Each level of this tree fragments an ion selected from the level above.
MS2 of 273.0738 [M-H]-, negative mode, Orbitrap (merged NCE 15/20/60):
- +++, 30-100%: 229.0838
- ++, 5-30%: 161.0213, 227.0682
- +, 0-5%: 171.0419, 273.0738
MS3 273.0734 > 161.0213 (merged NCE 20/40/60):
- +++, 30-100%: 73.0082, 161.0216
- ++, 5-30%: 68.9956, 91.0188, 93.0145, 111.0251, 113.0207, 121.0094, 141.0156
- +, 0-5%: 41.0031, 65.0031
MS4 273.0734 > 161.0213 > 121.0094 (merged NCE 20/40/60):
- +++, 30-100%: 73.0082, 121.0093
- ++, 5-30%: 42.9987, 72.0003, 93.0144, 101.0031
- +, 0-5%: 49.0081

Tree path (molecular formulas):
C13H12F3O3- -(C3H9FO3)-> C10H3F2- -(F2H2)-> C10H-
FORMULA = C13H13F3O3
SMILES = O=C(O)C1(c2cccc(C(F)(F)F)c2)CCOCC1
